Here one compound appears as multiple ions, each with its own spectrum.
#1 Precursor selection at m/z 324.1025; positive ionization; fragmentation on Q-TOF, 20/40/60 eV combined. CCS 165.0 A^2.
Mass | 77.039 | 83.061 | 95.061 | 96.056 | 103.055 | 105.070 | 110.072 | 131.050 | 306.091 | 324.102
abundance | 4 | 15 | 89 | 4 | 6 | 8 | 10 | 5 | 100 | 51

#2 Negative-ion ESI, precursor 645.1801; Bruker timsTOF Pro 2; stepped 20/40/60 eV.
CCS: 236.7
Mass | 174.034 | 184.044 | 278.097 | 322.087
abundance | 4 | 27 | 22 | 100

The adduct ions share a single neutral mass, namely 323.0952 from 324.1025 as [M+H]+, 323.0937 from 645.1801 as [2M-H]-.
{"formula": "C14H17N3O4S", "fragments": "from the [2M-H]- precursor, 322.087 C14H16N3O4S-; 278.097 C13H16N3O2S-; 184.044 C8H10NO2S-; 174.034 C5H8N3O2S-", "smiles": "c1cc(CC)c(S(=O)(=O)NCc2cnn(C)c2)cc1C(=O)O"}
